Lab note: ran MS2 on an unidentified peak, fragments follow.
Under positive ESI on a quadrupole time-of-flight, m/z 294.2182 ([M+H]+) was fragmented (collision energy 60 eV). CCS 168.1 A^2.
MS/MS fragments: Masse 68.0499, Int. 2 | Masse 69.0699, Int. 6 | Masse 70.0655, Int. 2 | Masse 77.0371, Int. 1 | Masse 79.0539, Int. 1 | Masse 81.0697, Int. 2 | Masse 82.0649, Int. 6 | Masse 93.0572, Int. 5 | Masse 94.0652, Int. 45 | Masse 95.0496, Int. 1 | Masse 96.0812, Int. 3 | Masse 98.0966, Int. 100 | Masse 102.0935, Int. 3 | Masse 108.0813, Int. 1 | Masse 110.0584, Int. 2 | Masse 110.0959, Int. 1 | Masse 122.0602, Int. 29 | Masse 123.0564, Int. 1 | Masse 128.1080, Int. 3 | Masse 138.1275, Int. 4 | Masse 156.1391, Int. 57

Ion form [M+H]+; neutral M computed as 294.2182 - 1.0073 = 293.2109.
Formula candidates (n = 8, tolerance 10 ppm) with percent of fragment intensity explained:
C9H27N9S -0.3 ppm, 66%
C16H27N3O2 +2.0 ppm, 98%
C9H24FN9O +7.3 ppm, 69%
Note: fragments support C16H27N3O2 best. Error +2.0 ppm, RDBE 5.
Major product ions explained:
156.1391 C9H18NO+, loss of C7H10N2O
138.1275 C9H16N+, loss of C7H12N2O2
128.1080 C7H14NO+, loss of C9H14N2O
122.0602 C7H8NO+, loss of C9H20N2O
98.0966 C6H12N+, loss of C10H16N2O2
94.0652 C6H8N+, loss of C10H20N2O2
93.0572 C6H7N+, loss of C10H21N2O2
82.0649 C5H8N+, loss of C11H20N2O2
69.0699 C5H9+, loss of C11H19N3O2
Which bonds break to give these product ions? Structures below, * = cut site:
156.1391 *CC1CCN(CC(C)O)CC1
138.1275 *CC1CCN(CC(*)C)CC1
122.0602 *Cc1nc(C)ccc1O
93.0572 *c1ccc(C)nc1*
The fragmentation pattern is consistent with Cc1ccc(O)c(CNCC2CCN(CC(C)O)CC2)n1, formula C16H27N3O2.
